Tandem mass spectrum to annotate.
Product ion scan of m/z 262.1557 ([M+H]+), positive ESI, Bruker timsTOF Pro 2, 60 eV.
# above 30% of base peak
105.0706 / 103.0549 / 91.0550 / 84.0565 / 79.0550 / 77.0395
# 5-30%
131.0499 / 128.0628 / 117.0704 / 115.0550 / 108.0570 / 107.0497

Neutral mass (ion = [M+H]+): 262.1557 - 1.0073 = 261.1484 Da.
Searched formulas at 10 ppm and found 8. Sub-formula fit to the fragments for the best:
C7H19N9S 0.0 ppm, 59%
C14H19N3O2 +2.7 ppm, 100%
C9H20ClN7 +5.9 ppm, 33%
C7H16FN9O +8.6 ppm, 100%
Parsimony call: C14H19N3O2 (+2.7 ppm, RDBE 7) beats C7H16FN9O, which covers the fragments equally but needs more heteroatom kinds.
Subformula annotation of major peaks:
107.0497 C7H7O+, loss of C7H13N3O
105.0706 C8H9+, loss of C6H11N3O2
103.0549 C8H7+, loss of C6H13N3O2
91.0550 C7H7+, loss of C7H13N3O2
84.0565 C3H6N3+, loss of C11H14O2
79.0550 C6H7+, loss of C8H13N3O2
77.0395 C6H5+, loss of C8H15N3O2; phenyl
Each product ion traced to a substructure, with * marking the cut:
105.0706 *c1cc(C)cc(C)c1
103.0549 *c1cc(C)cc(C)c1
84.0565 *n1cc(C)nn1
Best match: Cc1cc(C)cc(OCC(O)Cn2cc(C)nn2)c1 [C14H19N3O2]
